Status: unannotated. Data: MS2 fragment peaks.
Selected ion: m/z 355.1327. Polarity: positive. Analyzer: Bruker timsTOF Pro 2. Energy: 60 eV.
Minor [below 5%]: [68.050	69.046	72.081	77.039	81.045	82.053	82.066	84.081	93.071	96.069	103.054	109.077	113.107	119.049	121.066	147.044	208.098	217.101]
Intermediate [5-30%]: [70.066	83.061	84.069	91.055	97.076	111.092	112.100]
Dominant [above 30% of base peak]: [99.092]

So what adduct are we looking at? [M+H]+. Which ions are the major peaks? 112.100 C6H12N2+; 99.092 C5H11N2+; 97.076 C5H9N2+; 84.069 C4H8N2+; 70.066 C4H8N+. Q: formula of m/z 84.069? C4H8N2+. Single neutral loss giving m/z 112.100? C10H11O5S. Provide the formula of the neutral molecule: C16H22N2O5S. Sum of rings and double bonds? 7. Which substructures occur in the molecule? carboxylic acid; tertiary amine; sulfonamide; benzene ring; piperazine. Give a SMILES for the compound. c1ccc(OCCN2CCN(S(=O)(=O)C3CC3)CC2)cc1C(=O)O. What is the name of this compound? 3-{2-[4-(cyclopropanesulfonyl)piperazin-1-yl]ethoxy}benzoic acid.
